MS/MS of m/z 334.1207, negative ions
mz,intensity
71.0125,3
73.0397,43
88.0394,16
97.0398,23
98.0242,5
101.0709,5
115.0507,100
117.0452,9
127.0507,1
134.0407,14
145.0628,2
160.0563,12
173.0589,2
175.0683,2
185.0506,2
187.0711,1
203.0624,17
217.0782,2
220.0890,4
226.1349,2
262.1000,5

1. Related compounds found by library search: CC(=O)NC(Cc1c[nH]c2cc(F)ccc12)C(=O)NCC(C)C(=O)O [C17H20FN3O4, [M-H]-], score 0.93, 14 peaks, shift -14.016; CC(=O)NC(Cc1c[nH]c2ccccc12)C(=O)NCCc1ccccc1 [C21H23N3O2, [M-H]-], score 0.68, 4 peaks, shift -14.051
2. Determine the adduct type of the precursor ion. [M-H]-
3. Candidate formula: C16H18FN3O4
4. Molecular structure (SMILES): CC(=O)NC(Cc1c[nH]c2cc(F)ccc12)C(=O)NCCC(=O)O
5. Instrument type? Bruker timsTOF Pro 2
6. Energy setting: 40 eV
7. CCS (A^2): 170.5
